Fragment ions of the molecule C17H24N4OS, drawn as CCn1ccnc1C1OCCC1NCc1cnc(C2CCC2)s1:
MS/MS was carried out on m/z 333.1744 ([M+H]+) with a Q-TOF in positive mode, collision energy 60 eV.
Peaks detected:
# Weak (below 5%)
125.043
# Medium (5-30%)
70.995 80.049 [C5H6N+] 97.011 98.006 [C4H4NS+] 109.076 [C6H9N2+] 111.013 [C5H5NS+] 135.026 [C8H7S+]
# Strong (above 30% of base peak)
91.054 118.065 [C8H8N+] 124.022 [C6H6NS+]
CCS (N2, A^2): 178.1
